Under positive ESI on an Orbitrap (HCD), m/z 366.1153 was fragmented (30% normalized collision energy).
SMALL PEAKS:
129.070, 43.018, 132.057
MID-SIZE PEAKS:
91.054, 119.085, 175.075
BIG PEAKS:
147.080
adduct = [M+H-H2O]+
formula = C21H21NO4S
precursor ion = C21H20NO3S+
smiles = COc1ccccc1C1(C(=O)NCC(O)(c2ccoc2)c2cccs2)CC1
